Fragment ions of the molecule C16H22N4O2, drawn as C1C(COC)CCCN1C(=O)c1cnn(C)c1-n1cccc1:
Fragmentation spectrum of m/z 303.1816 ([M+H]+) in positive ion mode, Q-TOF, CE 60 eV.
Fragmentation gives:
80.0503 9
92.0501 46
93.0461 18
103.0421 41
104.0498 39
105.0461 23
117.0452 16
117.0578 10
118.0526 11
119.0611 52
159.0432 22
174.0671 100
